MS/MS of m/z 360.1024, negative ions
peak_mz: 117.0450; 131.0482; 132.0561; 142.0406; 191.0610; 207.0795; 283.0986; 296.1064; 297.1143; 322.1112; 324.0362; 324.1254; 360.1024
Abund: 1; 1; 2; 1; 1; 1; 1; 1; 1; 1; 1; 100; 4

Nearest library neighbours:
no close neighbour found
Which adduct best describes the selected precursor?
[M+Cl]-
Anyone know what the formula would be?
C20H15N5
Which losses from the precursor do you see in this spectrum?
ClH (hydrogen chloride) to 324.1254
Substructure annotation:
aniline nitrogen; benzene ring; imidazole
Q: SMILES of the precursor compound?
c1cccc2nc(Nc3cccc(-c4nc5ccccc5[nH]4)c3)[nH]c12
MS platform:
Orbitrap ID-X
Energy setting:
merged NCE 15/20/60
